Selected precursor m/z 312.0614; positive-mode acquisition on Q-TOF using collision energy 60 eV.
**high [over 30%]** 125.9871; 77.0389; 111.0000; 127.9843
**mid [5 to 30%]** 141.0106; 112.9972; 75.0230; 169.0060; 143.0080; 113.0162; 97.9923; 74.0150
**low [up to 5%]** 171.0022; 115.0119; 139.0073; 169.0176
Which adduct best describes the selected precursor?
[M+H]+
Neutral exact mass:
311.0536
Identify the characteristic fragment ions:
77.0389 = phenyl
Top-ranked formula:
C12H13ClF3NO3
Calculate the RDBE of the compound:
5
Proposed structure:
COc1cc(C(=O)N(C)CC(O)C(F)(F)F)ccc1Cl
